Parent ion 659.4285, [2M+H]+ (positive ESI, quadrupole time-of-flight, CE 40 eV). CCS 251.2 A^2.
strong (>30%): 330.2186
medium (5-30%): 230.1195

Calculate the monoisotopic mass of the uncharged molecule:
329.2103
Q: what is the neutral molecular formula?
C19H27N3O2
Annotated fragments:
330.2186 C19H28N3O2+; 230.1195 C14H16NO2+
Structure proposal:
C1CCC(C(=O)N2CCCC(N)C2)CN1C(=O)c1ccc(C)cc1
Identified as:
(3R)-1-[1-(4-methylbenzoyl)piperidine-3-carbonyl]piperidin-3-amine
